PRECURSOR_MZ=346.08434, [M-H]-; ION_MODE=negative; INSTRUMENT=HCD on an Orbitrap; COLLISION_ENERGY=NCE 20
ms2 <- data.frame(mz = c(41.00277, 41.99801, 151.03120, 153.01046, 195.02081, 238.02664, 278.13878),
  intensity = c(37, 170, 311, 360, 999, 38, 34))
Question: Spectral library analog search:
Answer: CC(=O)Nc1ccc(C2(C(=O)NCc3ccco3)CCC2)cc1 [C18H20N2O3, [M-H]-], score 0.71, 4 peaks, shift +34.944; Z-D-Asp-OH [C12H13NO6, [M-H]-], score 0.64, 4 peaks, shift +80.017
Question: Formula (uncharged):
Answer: C18H18ClNO4
Question: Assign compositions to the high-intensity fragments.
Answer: 195.02081 C10H8ClO2-; 153.01046 C8H6ClO-; 151.03120 C9H8Cl-
Question: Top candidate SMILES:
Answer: O=C(O)CC(CNC(=O)OCc1ccccc1)c1ccc(Cl)cc1
